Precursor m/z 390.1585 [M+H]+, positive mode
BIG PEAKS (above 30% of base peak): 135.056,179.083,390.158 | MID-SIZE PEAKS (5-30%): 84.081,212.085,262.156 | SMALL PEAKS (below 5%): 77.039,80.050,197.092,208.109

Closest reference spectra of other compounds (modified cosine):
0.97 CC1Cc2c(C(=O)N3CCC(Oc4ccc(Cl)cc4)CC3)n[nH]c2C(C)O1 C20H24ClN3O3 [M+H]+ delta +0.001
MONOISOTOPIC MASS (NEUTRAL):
389.1506
What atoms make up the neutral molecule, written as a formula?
C20H24ClN3O3
What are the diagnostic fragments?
84.081 = tetrahydropyridinium (piperidine type)
Structural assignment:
CC1Cc2c(C(=O)N3CCC(Oc4ccccc4Cl)CC3)n[nH]c2C(C)O1
Known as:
rac-4-(2-chlorophenoxy)-1-[(5R,7S)-5,7-dimethyl-1H,4H,5H,7H-pyrano[3,4-c]pyrazole-3-carbonyl]piperidine
Which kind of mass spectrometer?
Bruker timsTOF Pro 2
Which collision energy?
20/40/60 eV combined
CCS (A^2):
194.9
